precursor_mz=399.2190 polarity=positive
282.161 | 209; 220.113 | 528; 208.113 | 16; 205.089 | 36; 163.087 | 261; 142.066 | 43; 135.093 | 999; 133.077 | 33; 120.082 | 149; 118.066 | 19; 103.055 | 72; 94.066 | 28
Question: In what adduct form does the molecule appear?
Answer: [M+H]+
Question: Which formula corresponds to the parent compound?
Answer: C25H26N4O
Question: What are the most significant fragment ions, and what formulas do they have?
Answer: 282.161 C17H20N3O+, 220.113 C16H14N+, 205.089 C15H11N+, 163.087 C9H11N2O+, 142.066 C10H8N+, 135.093 C8H11N2+, 120.082 C8H10N+, 103.055 C8H7+
Question: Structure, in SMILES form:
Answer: Cn1ncc2c1CC(C(=O)NCC(c1ccccc1)c1c[nH]c3ccccc13)CC2
Question: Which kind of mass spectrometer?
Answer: Bruker timsTOF Pro 2
Question: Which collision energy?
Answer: 40 eV
Question: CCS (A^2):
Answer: 197.6
